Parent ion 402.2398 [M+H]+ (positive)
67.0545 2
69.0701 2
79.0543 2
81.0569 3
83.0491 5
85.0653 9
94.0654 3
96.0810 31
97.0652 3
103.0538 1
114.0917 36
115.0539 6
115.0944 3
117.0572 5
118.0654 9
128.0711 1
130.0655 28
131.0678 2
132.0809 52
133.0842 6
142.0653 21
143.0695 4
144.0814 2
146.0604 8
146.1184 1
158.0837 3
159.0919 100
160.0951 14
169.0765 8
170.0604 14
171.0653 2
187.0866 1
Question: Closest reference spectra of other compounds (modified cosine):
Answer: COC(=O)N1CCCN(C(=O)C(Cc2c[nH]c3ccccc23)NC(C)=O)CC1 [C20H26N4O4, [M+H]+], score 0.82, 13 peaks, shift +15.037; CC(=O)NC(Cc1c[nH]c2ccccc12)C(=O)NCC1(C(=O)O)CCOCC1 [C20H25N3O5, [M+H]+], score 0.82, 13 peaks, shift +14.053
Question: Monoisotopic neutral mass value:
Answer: 401.2315
Question: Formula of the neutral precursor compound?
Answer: C22H31N3O4
Question: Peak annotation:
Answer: 170.0604 C11H8NO+; 159.0919 C10H11N2+; 142.0653 C10H8N+; 132.0809 C9H10N+; 130.0655 C9H8N+; 114.0917 C6H12NO+; 96.0810 C6H10N+; 85.0653 C5H9O+
Question: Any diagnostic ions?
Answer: 159.0919 = tryptophan immonium, 130.0655 = indolylmethyl (quinolinium)
Question: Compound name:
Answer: N-{1-[4-(hydroxymethyl)-4-methoxypiperidin-1-yl]-3-(1H-indol-3-yl)-1-oxopropan-2-yl}-2-methylpropanamide
Question: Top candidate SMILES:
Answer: COC1(CO)CCN(C(=O)C(Cc2c[nH]c3ccccc23)NC(=O)C(C)C)CC1
Question: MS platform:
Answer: Bruker timsTOF Pro 2
Question: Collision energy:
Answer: 60 eV
Question: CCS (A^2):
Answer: 195.7
